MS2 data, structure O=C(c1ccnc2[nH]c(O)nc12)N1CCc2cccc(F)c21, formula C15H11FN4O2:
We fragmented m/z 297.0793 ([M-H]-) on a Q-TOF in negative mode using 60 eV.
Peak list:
BIG PEAKS [>30%]: 134.038 275.057. MID-SIZE PEAKS [5-30%]: 106.019 107.027 159.031 159.037 159.056 168.059 232.055 276.065. SMALL PEAKS [<5%]: 91.029 277.074.
Collision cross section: 218.1
